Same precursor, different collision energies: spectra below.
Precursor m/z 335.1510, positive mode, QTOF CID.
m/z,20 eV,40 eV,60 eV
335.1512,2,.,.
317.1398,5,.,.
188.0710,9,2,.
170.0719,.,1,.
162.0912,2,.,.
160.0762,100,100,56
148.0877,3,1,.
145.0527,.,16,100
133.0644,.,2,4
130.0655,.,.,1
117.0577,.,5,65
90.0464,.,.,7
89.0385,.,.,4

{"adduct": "[M+H]+", "formula": "C19H18N4O2", "smiles": "CNc1ccc(C#N)cc1NC(=O)Cc1c[nH]c2ccc(OC)cc12"}
